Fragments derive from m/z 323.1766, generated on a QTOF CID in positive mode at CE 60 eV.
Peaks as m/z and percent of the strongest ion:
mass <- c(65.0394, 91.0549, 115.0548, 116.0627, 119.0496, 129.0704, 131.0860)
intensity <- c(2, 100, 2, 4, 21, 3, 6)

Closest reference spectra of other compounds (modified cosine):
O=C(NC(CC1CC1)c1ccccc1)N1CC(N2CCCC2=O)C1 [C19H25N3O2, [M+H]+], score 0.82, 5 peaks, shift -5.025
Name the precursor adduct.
[M+H]+
Elemental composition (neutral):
C20H22N2O2
Structure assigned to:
N-[2-(3-benzylazetidin-1-yl)-2-oxoethyl]-2-methylbenzamide
Compound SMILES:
Cc1ccccc1C(=O)NCC(=O)N1CC(Cc2ccccc2)C1
